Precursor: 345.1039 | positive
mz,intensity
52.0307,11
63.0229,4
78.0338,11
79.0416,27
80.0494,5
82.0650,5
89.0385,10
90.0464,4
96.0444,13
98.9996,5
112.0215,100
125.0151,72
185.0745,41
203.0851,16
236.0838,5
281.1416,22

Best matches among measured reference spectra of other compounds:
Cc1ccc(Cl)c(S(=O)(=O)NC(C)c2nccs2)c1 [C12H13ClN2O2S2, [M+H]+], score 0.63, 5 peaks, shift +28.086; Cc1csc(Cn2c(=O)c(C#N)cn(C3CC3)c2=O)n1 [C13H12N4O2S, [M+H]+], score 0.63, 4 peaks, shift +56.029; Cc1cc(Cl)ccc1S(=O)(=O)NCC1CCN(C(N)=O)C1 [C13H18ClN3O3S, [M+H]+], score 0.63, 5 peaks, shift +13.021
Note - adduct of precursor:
[M+H]+
Which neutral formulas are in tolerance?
C15H21ClN2O3S (+1.4 ppm), C9H16F3N6O3P (-2.1 ppm), C11H20O12 (+3.3 ppm), C21H16N2OS (-5.0 ppm); 49 CHNOPSFCl formulas within 5 ppm
Empirical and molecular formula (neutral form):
C15H21ClN2O3S
Which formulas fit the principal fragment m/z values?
203.0851 C8H15N2O2S+; 185.0745 C8H13N2OS+; 125.0151 C7H6Cl+; 112.0215 C5H6NS+; 79.0416 C5H5N+
What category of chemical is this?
Piperidines / Piperidinecarboxylic acids and derivatives
Functional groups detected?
amide, sulfonamide, benzene ring, piperidine, aryl chloride
Report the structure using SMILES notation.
CN(C)C(=O)C1CCN(S(=O)(=O)Cc2ccc(Cl)cc2)CC1
MS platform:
Orbitrap ID-X, MSn scans merged into one pseudo-MS2
Energy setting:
NCE 15/20/40/60 merged
